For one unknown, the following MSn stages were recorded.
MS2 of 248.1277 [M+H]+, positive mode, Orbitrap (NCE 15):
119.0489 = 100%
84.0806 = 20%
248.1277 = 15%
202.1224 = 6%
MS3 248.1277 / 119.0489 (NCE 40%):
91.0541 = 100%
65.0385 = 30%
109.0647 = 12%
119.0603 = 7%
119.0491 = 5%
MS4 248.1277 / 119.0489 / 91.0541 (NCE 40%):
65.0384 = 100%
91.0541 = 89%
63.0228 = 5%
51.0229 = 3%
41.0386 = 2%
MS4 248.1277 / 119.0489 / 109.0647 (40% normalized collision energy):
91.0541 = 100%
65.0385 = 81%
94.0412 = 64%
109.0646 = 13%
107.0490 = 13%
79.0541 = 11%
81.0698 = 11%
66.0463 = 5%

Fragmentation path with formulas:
C14H18NO3+, minus C6H11NO2 gives C8H7O+, minus CO gives C7H7+
{"formula": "C14H17NO3", "smiles": "Cc1ccc(C(=O)N2CCCCC2C(=O)O)cc1", "name": "1-(4-METHYLBENZOYL)PIPERIDINE-2-CARBOXYLIC ACID"}
